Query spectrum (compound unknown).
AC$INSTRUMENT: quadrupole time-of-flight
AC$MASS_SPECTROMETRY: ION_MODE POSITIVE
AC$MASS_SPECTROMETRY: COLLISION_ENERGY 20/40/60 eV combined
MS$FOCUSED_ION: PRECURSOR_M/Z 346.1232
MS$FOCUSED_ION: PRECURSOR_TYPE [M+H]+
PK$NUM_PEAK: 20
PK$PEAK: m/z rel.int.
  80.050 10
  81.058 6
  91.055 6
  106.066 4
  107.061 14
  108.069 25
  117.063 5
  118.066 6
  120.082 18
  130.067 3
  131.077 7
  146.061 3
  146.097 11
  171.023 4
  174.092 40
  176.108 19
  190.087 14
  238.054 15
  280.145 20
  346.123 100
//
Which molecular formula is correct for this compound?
C17H19N3O3S
Enter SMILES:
Cc1ccc(NS(=O)(=O)c2ccc(N3CCCC3=O)cc2C)nc1
